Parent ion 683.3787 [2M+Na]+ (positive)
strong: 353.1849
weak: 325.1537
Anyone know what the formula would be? C19H26N2O3
Candidate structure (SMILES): NC(=O)CC(NC(=O)c1ccc(C2CCC2)cc1)C1CCOCC1
MS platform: Bruker timsTOF Pro 2
Energy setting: stepped 20/40/60 eV
Collision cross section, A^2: 274.8
